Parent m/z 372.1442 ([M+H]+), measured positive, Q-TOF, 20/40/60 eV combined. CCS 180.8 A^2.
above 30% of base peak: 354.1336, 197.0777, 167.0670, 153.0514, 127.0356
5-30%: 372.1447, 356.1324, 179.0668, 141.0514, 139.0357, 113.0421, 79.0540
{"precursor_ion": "C18H24F2NO3S+", "fragments": "354.1336 C18H22F2NO2S+; 197.0777 C11H11F2O+; 127.0356 C7H5F2+", "neutral_losses": "H2O (water) to 354.1336", "formula": "C18H23F2NO3S", "rdbe": "7", "smiles": "C1CC(O)(CNC(=O)C2(c3ccc(F)cc3F)CCOCC2)CCS1"}
